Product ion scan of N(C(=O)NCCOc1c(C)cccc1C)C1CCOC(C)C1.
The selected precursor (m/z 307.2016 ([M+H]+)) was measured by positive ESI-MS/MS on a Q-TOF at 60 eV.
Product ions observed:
strong (>30%): 105.0711 [C8H9+] 87.0559 [C3H7N2O+] 81.0704 [C6H9+]
medium (5-30%): 123.0808 [C8H11O+] 113.0728 [C5H9N2O+] 108.0591 [C7H8O+] 103.0547 [C8H7+] 95.0867 [C7H11+] 91.0544 [C7H7+] 79.0549 [C6H7+] 77.0395 [C6H5+] 74.0613 [C3H8NO+]
weak (<5%): 149.0964 [C10H13O+] 128.0642 121.0648 [C8H9O+] 119.0845 [C9H11+] 103.0611 99.0823 [C6H11O+] 97.0666 [C6H9O+] 93.0704 [C7H9+]
